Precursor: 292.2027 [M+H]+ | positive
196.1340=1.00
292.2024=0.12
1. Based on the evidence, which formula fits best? C16H25N3O2
2. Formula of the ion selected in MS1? C16H26N3O2+
3. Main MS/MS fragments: 196.1340 C11H18NO2+
4. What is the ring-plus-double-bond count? 6
5. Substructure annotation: amide; piperidine; pyrazole
6. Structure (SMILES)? Cc1cc(C)n(CC2CCCCN2C(=O)C2CCOC2)n1
7. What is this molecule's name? 2-[(3,5-dimethyl-1H-pyrazol-1-yl)methyl]-1-(oxolane-3-carbonyl)piperidine
8. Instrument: Bruker timsTOF Pro 2
9. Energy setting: 20 eV
10. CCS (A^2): 167.5
